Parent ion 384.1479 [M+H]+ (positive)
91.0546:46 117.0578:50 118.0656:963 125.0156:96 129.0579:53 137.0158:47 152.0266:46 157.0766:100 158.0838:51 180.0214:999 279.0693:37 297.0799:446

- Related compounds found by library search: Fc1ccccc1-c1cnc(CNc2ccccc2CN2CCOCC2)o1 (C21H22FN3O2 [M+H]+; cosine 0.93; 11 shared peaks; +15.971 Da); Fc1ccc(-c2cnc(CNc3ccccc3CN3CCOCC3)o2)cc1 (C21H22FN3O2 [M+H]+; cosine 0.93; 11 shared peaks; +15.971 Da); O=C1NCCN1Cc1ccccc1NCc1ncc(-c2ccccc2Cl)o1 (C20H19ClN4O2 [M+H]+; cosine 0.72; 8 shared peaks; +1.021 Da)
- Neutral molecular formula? C21H22ClN3O2
- Fragmentation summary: 297.0799 C17H14ClN2O+; 180.0214 C9H7ClNO+; 118.0656 C8H8N+
- What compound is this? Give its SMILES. Clc1ccc(-c2cnc(CNc3ccccc3CN3CCOCC3)o2)cc1
- Which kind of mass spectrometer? Bruker timsTOF Pro 2
- CE: 40 eV
- Collision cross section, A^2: 194.2
